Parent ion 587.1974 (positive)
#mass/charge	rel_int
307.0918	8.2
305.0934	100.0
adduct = [2M+Na]+
neutral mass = 282.1038
formula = C13H18N2O3S
instrument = Bruker timsTOF Pro 2
collision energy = stepped 20/40/60 eV
ccs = 237.4
